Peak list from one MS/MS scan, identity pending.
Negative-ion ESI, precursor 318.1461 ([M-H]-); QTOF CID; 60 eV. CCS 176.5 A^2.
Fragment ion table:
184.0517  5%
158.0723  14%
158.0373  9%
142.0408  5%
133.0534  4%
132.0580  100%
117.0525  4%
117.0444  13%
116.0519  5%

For [M-H]- the neutral molecule weighs 318.1461 + 1.0073 = 319.1534.
Formula: C16H21N3O4, +0.5 ppm, RDBE 8 (one of 30 candidates at 10 ppm).
Breaking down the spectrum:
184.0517 C10H6N3O-, loss of C6H14O3
158.0723 C9H8N3-, loss of C7H12O4
158.0373 C8H4N3O-, loss of C8H16O3
142.0408 C8H4N3-, loss of C8H16O4
132.0580 C7H6N3-, loss of C9H14O4
117.0444 C7H5N2-, loss of C9H15NO4
116.0519 C8H6N-, loss of C8H14N2O4
Suggested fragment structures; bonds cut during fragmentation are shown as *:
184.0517 *CCn1c(NC(*)=O)nc2ccccc21
158.0723 *CCn1c(N*)nc2ccccc21
158.0373 *C(=O)Nc1nc2ccccc2n1*
142.0408 *Cn1c(N*)nc2ccccc21
In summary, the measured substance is COCCn1c(NC(=O)C2OCCOC2C)nc2ccccc21, of composition C16H21N3O4.
